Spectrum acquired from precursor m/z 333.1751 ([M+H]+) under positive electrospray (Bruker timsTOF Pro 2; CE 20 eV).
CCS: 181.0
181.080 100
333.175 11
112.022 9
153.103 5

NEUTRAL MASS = 332.1671
FORMULA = C17H24N4OS
SMILES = s1cc(CN2CCC(Oc3ccnc(CN(C)C)c3)C2)nc1C
